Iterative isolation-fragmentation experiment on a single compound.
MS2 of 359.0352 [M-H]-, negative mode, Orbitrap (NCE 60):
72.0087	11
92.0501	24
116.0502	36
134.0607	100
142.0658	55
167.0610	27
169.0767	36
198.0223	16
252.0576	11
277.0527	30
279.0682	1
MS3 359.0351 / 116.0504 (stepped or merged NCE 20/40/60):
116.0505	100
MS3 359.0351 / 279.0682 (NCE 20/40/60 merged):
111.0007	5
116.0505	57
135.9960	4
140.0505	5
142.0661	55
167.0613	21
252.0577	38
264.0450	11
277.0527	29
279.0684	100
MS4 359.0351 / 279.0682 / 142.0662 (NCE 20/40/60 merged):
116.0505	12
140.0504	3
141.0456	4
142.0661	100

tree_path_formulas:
C18H13Cl2N2O2-, minus C10H7Cl2NO2 gives C8H6N-
C18H13Cl2N2O2-, minus CHClO2 gives C17H12ClN2-, minus C7H4ClN gives C10H8N-
formula: C18H14Cl2N2O2
class: Harmala alkaloids
name: GNF-Pf-4188
smiles: c1ccc2[nH]c3c(c2c1)CC(C(=O)O)NC3c1ccc(Cl)cc1Cl
